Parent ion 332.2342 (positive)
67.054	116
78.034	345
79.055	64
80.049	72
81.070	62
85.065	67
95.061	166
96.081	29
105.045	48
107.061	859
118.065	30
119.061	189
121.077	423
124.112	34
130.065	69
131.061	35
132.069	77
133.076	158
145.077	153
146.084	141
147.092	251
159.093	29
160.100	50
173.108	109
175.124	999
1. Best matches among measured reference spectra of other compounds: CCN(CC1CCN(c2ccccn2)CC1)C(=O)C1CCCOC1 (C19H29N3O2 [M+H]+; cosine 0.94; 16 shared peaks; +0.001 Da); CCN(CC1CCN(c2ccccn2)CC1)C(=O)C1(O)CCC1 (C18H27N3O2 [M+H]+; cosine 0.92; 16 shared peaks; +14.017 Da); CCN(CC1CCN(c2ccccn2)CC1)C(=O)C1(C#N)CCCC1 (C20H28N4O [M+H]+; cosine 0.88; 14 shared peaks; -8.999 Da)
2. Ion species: [M+H]+
3. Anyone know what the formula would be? C19H29N3O2
4. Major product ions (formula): 175.124 C11H15N2+; 147.092 C9H11N2+; 121.077 C7H9N2+; 107.061 C6H7N2+; 78.034 C5H4N+
5. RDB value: 7
6. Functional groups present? amide; pyridine; piperidine
7. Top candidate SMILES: n1ccccc1N1CCC(CN(CC)C(=O)C2CCOCC2)CC1
8. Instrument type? Bruker timsTOF Pro 2
9. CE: 60 eV
10. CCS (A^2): 181.1
